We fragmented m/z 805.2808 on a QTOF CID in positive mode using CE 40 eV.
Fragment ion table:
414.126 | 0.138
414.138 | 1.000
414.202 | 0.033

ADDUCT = [2M+Na]+
FORMULA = C17H24ClF2N3O3
